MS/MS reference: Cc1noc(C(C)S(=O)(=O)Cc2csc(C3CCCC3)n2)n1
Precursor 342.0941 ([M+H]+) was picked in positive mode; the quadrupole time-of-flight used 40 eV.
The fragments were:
* 70.995/15
* 96.081/13
* 98.006/6
* 132.081/3
* 133.087/3
* 166.069/100
* 167.077/56
* 168.065/6
* 169.073/3
* 194.101/5
